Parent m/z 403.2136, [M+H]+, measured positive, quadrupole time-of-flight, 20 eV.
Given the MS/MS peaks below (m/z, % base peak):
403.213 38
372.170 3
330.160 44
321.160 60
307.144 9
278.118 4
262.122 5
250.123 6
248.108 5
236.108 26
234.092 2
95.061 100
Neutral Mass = 402.2056
Precursor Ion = C24H27N4O2+
Fragments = 321.160 C20H21N2O2+, 307.144 C19H19N2O2+, 250.123 C17H16NO+, 236.108 C16H14NO+, 95.061 C5H7N2+
Formula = C24H26N4O2
Rdbe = 14
Groups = amide; methoxy; benzene ring; indole; pyrazole
Smiles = COc1ccc(-c2[nH]c3ccccc3c2CCC(=O)N(C)Cc2cnn(C)c2)cc1
Name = 3-[2-(4-methoxyphenyl)-1H-indol-3-yl]-N-methyl-N-[(1-methyl-1H-pyrazol-4-yl)methyl]propanamide
